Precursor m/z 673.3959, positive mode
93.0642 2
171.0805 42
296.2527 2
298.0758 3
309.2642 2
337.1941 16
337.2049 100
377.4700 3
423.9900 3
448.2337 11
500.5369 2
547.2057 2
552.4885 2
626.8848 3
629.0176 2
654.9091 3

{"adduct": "[2M+H]+", "formula": "C20H24N4O", "precursor_ion": "C40H49N8O2+", "fragments": "337.2049 C20H25N4O+; 171.0805 C12H11O+", "groups": "methoxy; tertiary amine; benzene ring; piperidine", "smiles": "COc1ccc2cc(CN3CCC(c4nncn4C)CC3)ccc2c1", "instrument": "Bruker timsTOF Pro 2", "collision_energy": "40 eV", "ccs": "248.9"}
